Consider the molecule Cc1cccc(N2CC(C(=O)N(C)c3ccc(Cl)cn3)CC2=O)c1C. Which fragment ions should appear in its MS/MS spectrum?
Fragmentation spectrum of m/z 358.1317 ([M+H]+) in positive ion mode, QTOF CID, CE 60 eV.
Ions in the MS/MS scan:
ion 134.097: 100 (C9H12N+) / ion 105.070: 50 (C8H9+) / ion 143.038: 16 (C6H8ClN2+) / ion 77.040: 15 (C6H5+) /
ion 79.055: 15 / ion 103.055: 12 (C8H7+) / ion 91.055: 9 (C7H7+) / ion 119.073: 7 (C8H9N+) /
ion 107.086: 7 (C8H11+) / ion 144.081: 6 (C10H10N+) / ion 145.088: 5 (C10H11N+) / ion 128.014: 5 (C8H2NO+) /
ion 173.084: 5 / ion 155.037: 4 (C7H8ClN2+) / ion 188.107: 4 (C12H14NO+) / ion 132.081: 3 (C9H10N+)
Ion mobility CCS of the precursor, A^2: 187.7
